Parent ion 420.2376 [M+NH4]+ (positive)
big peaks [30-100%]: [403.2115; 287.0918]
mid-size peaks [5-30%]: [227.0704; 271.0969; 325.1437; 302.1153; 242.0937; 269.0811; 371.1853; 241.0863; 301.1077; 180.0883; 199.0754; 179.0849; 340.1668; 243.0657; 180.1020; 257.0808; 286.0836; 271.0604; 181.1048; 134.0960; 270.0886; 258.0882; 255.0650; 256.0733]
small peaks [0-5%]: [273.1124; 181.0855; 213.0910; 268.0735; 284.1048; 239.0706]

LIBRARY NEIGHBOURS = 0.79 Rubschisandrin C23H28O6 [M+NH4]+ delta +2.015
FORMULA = C23H30O6
NEUTRAL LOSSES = H3N (ammonia from the adduct) to 403.2115
NP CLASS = Shikimates and Phenylpropanoids > Lignans > Dibenzocyclooctadienes lignans
NAME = Schisanhenol
SMILES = COc1cc2c(c(O)c1OC)-c1c(cc(OC)c(OC)c1OC)CC(C)C(C)C2
REPORTED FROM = Schisandra chinensis, Schisandra sphenanthera, Schisandra rubriflora, Schisandra arisanensis, among others
INSTRUMENT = Orbitrap ID-X
COLLISION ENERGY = NCE 15/20/60 merged
